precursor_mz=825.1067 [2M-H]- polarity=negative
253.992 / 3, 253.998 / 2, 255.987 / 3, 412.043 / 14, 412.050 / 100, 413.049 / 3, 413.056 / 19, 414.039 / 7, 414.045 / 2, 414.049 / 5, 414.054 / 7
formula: C18H13Cl2N7O
instrument: Bruker timsTOF Pro 2
collision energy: 40 eV
ccs: 266.7
